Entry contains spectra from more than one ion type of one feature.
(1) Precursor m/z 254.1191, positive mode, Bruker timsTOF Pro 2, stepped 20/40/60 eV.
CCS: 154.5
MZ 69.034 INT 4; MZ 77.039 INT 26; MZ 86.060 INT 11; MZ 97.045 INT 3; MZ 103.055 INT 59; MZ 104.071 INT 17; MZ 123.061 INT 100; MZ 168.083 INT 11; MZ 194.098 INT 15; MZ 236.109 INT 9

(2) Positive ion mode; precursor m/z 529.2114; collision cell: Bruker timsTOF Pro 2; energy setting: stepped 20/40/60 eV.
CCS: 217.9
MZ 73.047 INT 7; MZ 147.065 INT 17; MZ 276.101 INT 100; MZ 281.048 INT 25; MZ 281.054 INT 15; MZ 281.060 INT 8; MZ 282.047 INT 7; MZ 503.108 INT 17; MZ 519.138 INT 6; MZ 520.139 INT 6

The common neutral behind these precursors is 253.1118 from 254.1191 as [M+H]+; 253.1111 from 529.2114 as [2M+Na]+.
1. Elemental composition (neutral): C13H16FNO3
2. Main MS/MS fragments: from the [M+H]+ precursor, 194.098 C11H13FNO+; 168.083 C9H11FNO+; 123.061 C8H8F+; 104.071 C4H10NO2+; 77.039 C6H5+
3. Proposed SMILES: CC(CC(=O)O)NC(=O)C(C)c1cccc(F)c1
